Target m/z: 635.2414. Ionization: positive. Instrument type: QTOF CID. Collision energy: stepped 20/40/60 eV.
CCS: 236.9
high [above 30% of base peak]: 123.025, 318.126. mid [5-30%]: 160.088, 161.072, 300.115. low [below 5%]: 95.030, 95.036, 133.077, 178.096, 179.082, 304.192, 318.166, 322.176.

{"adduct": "[2M+H]+", "formula": "C16H16FN3O3", "fragments": "123.025 C7H4FO+", "smiles": "O=C(O)c1cn[nH]c1C1CCCCN1C(=O)c1cccc(F)c1", "name": "5-[1-(3-fluorobenzoyl)piperidin-2-yl]-1H-pyrazole-4-carboxylic acid"}
